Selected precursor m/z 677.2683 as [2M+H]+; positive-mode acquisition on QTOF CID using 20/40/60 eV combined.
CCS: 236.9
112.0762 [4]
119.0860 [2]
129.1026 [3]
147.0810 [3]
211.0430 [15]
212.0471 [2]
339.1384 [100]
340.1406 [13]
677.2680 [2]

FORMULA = C16H22N2O4S
PRECURSOR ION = C32H45N4O8S2+
FRAGMENTS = 211.0430 C10H11O3S+; 112.0762 C6H10NO+
RDBE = 7
SMILES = CN1CC(NS(=O)(=O)c2cccc3c2OC(C)(C)C3)CCC1=O
